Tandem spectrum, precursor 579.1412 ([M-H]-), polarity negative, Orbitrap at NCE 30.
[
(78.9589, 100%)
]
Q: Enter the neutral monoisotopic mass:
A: 580.1483
Q: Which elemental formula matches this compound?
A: C23H26FN6O9P
Q: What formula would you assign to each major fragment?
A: 78.9589 O3P-
Q: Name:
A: Fostamatinib
Q: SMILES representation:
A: n1c(Nc2cc(OC)c(OC)c(OC)c2)ncc(F)c1Nc1ccc2c(n1)N(COP(=O)(O)O)C(=O)C(C)(C)O2
